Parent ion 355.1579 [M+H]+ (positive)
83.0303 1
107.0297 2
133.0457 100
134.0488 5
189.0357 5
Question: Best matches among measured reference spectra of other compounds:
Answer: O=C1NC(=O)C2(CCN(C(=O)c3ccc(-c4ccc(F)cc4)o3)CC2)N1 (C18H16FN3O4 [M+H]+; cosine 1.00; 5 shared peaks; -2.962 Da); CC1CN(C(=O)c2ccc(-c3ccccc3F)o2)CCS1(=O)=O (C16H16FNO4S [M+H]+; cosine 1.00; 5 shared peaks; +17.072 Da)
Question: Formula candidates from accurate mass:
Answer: C19H19FN4O2 (+4.0 ppm), C17H29Cl2FO2 (-6.3 ppm), C16H25F3O3S (+8.4 ppm); 64 CHNOPSFCl formulas within 10 ppm
Question: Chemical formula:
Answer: C19H19FN4O2
Question: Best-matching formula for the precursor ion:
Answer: C19H20FN4O2+
Question: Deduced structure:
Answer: Cn1cc(N2CCN(C(=O)c3ccc(-c4ccc(F)cc4)o3)CC2)cn1
Question: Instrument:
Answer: Bruker timsTOF Pro 2
Question: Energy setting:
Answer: 60 eV
